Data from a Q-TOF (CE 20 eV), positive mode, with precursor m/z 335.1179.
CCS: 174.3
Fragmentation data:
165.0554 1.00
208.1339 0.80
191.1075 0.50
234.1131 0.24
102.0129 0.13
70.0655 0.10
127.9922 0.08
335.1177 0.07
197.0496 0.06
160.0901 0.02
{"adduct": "[M+H]+", "formula": "C15H18N4O3S", "fragments": "234.1131 C13H16NO3+; 208.1339 C12H18NO2+; 191.1075 C12H15O2+", "diagnostic_ions": "70.0655 = pyrrolinium (proline/pyrrolidine immonium)", "smiles": "n1csc(NC(=O)N2CCCC2c2ccc(OC)c(OC)c2)n1"}
